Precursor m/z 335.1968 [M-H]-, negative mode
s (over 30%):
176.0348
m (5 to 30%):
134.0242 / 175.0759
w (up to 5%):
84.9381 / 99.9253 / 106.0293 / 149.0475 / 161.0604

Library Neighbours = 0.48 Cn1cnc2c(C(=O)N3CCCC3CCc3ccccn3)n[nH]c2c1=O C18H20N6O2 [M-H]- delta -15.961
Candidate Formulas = C13H29ClN6O2 (+0.1 ppm), C18H28N2O4 (-2.5 ppm), C18H31ClF2O (+2.8 ppm); 11 CHNOPSFCl formulas within 5 ppm
Formula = C18H28N2O4
Class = Carbonyl compounds
Smiles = OC(CNC(C)C)COc1ccc(NC(=O)CCC)cc1C(C)=O
Name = acebutolol
Instrument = Orbitrap ID-X
Collision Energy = 60% (normalized)
